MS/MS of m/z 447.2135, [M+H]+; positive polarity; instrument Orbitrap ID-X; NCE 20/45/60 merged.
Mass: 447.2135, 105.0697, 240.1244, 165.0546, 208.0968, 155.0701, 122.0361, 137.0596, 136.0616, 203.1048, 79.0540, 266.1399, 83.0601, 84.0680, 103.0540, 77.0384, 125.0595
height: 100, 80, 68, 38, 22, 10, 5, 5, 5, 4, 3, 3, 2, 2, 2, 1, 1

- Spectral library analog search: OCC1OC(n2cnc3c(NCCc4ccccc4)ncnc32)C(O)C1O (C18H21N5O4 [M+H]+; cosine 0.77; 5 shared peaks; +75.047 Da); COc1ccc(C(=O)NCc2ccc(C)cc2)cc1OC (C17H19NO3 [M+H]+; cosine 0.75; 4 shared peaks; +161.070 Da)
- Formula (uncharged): C24H26N6O3
- Neutral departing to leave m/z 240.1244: C11H13NO3
- Which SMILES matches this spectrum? COc1cc(OC)cc(C(=O)NCCn2ncc3c(NCCc4ccccc4)ncnc32)c1
